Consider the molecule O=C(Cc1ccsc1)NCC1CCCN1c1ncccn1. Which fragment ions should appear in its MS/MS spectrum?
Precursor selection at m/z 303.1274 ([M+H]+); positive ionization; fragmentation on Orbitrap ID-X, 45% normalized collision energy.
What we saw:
108.055:100[C5H6N3+] 162.102:91[C9H12N3+] 97.010:10[C5H5S+] 84.080:7[C5H10N+] 134.071:6[C7H8N3+] 303.129:6 125.005:5[C6H5OS+] 126.037:5[C6H8NS+]
